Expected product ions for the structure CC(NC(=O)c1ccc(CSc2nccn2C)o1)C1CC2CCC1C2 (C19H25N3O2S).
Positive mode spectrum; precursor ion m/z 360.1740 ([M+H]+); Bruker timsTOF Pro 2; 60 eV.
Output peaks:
# LARGE (above 30% of base peak)
81.033 [C5H5O+]
# MEDIUM (5-30%)
93.070 [C7H9+] 79.018 [C5H3O+] 96.045 [C5H6NO+] 124.039 [C6H6NO2+] 79.054 [C6H7+] 108.021 77.039 121.101 [C9H13+] 81.070 [C6H9+] 91.054 [C7H7+]
# SMALL (below 5%)
152.071 [C8H10NO2+]
CCS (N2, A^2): 191.6
